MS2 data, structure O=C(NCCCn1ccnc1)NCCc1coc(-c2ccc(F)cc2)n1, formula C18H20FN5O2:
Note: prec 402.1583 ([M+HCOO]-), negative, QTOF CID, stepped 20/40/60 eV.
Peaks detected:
mz = 67.0300; 90.0350; 167.0934; 206.0831; 356.1528; 361.1385; 361.1469; 402.1587
rel_int = 12; 3; 62; 2; 100; 9; 6; 45
Ion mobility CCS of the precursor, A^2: 199.0
